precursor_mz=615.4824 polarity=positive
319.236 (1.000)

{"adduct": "[2M+Na]+", "neutral_mass": "296.2464", "formula": "C17H32N2O2", "instrument": "Bruker timsTOF Pro 2", "collision_energy": "40 eV", "ccs": "257.1"}
